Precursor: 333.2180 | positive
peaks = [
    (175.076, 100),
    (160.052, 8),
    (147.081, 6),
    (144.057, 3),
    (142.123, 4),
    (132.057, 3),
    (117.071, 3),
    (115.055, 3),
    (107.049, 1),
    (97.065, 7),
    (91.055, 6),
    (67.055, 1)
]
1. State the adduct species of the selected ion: [M+H]+
2. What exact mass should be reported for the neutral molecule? 332.2100
3. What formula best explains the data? C19H28N2O3
4. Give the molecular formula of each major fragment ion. 175.076 C11H11O2+, 160.052 C10H8O2+, 97.065 C6H9O+
5. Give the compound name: 4-({[1-(7-methoxy-1-benzofuran-2-yl)ethyl]amino}methyl)-N,N-dimethyloxan-4-amine
6. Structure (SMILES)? COc1cccc2cc(C(C)NCC3(N(C)C)CCOCC3)oc12
7. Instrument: Bruker timsTOF Pro 2
8. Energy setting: 40 eV
9. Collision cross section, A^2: 178.8
